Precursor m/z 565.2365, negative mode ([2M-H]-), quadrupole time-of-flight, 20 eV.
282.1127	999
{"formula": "C17H17NO3", "precursor_ion": "C34H33N2O6-", "fragments": "282.1127 C17H16NO3-"}
